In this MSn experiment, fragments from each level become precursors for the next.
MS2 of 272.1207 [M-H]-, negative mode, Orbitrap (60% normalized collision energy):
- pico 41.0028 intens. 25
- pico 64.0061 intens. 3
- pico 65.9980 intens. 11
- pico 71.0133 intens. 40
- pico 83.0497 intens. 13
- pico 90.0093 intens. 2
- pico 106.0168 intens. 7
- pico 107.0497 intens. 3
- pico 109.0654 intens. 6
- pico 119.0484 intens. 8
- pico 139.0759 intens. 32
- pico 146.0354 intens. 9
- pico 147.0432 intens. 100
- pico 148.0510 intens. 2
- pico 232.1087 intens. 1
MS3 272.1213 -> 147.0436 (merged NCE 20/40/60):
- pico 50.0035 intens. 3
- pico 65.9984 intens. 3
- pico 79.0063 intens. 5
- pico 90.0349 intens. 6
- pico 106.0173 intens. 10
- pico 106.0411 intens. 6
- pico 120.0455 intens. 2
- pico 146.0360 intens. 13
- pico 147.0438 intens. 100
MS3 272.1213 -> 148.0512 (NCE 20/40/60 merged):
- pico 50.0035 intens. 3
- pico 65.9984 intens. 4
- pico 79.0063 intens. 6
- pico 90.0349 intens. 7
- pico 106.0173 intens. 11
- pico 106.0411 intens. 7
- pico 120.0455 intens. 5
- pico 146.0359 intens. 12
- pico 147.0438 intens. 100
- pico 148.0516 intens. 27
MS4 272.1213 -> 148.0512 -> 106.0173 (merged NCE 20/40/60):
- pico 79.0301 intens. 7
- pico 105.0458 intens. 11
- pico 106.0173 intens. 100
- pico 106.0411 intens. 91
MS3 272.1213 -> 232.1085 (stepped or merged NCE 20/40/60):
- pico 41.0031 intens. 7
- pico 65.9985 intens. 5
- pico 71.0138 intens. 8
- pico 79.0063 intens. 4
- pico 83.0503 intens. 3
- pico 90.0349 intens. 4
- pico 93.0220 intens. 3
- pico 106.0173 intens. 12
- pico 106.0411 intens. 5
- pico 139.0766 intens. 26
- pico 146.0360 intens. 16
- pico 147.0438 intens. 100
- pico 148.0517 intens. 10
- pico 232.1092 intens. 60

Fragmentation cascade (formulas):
C12H16F2N3O2- -(C5H11F2O)-> C7H5N3O-
C12H16F2N3O2- -(C5H10F2O)-> C7H6N3O- -(C2H4N)-> C5H2N2O-
C12H16F2N3O2- -(F2H2)-> C12H14N3O2-
{"formula": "C12H17F2N3O2", "smiles": "Cc1[nH]nc(C(F)F)c1NC(=O)CC1CCOCC1"}
